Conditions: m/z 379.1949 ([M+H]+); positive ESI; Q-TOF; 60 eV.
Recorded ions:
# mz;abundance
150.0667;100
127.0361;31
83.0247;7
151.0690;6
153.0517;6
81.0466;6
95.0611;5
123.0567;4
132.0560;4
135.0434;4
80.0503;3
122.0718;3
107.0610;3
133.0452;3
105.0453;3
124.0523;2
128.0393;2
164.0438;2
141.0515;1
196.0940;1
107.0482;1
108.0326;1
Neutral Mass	378.1867
Precursor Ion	C19H25F2N4O2+
Fragments	153.0517 C9H7F2+, 150.0667 C7H8N3O+, 132.0560 C7H6N3+, 127.0361 C7H5F2+, 122.0718 C6H8N3+
Formula	C19H24F2N4O2
Rdbe	9
Groups	methoxy; urea; benzene ring; piperidine; pyrazole; aryl fluoride
Smiles	COCCc1cc(NC(=O)N2CCCC(c3cc(F)ccc3F)C2)n(C)n1
